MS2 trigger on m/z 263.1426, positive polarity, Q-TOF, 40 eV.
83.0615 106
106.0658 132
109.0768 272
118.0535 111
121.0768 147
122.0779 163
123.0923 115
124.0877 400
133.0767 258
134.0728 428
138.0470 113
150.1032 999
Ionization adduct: [M+H]+
Which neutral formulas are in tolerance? C11H22N2O3S (+0.8 ppm), C19H18O (-1.7 ppm), C12H15FN6 (+4.2 ppm), C6H17F3N6O2 (-4.5 ppm); 13 CHNOPSFCl formulas within 10 ppm
Top-ranked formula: C12H15FN6
Tentative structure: C1(Nc2cc(F)ncn2)CNc2c(c(C)nn2C)C1
